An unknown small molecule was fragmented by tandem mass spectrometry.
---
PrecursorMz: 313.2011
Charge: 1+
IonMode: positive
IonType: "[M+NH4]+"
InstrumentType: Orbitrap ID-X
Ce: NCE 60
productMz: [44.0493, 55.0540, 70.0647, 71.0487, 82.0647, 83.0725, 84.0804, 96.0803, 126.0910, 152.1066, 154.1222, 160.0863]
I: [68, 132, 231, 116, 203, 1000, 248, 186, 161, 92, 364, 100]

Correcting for [M+NH4]+, the parent compound comes out at 313.2011 - 18.0338 = 295.1673 Da.
Formula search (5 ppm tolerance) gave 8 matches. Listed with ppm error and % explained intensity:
C13H21F4N3 +0.4 ppm, 71%
C11H18FN9 +1.2 ppm, 75%
C10H25N5O3S -1.8 ppm, 62%
C8H19F2N9O -2.7 ppm, 87%
C18H21N3O -4.0 ppm, 100%
The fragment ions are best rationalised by C18H21N3O (delta -4.0 ppm, RDBE 10).
Product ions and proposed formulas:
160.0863 C9H10N3+, loss of C9H15NO
96.0803 C6H10N+, loss of C12H15N3O
84.0804 C5H10N+, loss of C13H15N3O
83.0725 C5H9N+, loss of C13H16N3O
82.0647 C5H8N+, loss of C13H17N3O
70.0647 C4H8N+, loss of C14H17N3O
55.0540 C4H7+, loss of C14H18N4O
We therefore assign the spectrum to CCc1[nH]ccc1C(=O)N1CCN(C2CC2)c2ccccc21, a compound of formula C18H21N3O.
